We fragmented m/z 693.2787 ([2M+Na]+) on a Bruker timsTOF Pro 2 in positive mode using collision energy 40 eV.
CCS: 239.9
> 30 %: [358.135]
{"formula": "C17H19F2N3O2"}
